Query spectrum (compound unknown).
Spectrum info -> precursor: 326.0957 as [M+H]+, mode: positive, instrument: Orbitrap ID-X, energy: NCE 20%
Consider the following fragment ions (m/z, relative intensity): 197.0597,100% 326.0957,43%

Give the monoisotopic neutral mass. 325.0885
Assign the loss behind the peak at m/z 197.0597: C4H7N3S
Formula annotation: C17H15N3O2S
Count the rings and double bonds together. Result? 12
Enter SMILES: CCc1nnc(NC(=O)c2ccc(Oc3ccccc3)cc2)s1
